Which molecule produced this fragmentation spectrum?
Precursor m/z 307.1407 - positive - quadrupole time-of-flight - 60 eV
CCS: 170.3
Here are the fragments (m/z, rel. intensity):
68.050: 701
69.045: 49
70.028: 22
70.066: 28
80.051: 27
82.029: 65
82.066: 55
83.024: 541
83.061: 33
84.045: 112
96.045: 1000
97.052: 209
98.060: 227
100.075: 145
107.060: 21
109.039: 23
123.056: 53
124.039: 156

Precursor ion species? [M+H]+. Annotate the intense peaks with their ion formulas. 96.045 C5H6NO+, 83.024 C3H3N2O+, 68.050 C4H6N+. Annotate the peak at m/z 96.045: C5H6NO+. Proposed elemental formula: C14H18N4O4. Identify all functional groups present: amide; morpholine. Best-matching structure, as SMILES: Cc1noc(C2C(C)OCCN2C(=O)c2oc(C)nc2C)n1.
